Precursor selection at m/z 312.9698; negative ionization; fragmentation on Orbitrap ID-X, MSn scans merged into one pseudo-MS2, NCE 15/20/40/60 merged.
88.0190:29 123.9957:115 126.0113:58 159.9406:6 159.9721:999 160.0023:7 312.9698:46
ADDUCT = [M-H]-
FORMULA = C13H9Cl3N2O
FRAGMENTS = 159.9721 C6H4Cl2N-, 126.0113 C6H5ClN-, 123.9957 C6H3ClN-
CLASS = Benzenoids > Benzene and substituted derivatives > Halobenzenes
SMILES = c1(Cl)ccc(NC(=O)Nc2ccc(Cl)cc2)cc1Cl
NAME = Triclocarban
